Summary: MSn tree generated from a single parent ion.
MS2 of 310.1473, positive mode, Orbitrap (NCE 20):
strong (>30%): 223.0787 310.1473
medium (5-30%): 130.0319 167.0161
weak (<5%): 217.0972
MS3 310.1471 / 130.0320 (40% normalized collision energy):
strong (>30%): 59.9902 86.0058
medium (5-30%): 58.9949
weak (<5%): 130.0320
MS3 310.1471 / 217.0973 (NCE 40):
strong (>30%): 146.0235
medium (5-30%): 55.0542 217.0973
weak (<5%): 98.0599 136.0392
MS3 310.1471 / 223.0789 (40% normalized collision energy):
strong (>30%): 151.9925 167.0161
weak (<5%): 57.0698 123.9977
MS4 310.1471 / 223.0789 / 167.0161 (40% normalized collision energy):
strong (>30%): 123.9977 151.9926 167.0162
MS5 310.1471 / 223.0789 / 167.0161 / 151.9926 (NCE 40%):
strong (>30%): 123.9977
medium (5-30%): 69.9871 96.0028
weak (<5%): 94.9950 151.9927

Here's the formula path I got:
C16H24NO3S+, minus C11H16O2 gives C5H8NOS+
C16H24NO3S+, minus C4H9NO gives C12H15O2S+, minus C4H8 gives C8H7O2S+, minus CH3 gives C7H4O2S+
adduct: [M+H]+
formula: C16H23NO3S
smiles: C(C)CCOc1ccc(C(=S)N2CCOCC2)cc1OC
